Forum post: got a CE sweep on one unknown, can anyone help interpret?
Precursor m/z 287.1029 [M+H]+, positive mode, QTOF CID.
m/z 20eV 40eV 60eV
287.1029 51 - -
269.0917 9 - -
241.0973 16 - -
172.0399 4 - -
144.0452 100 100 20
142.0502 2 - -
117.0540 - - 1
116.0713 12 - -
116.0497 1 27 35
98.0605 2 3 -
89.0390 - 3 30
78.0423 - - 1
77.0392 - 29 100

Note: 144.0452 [C9H6NO+] is the top peak at low CE, replaced by 77.0392 [C6H5+] once the energy is high.
Which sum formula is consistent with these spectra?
C15H14N2O4
Assigned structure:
O=C(O)C1CCN(C(=O)c2cc(-c3ccccc3)no2)C1
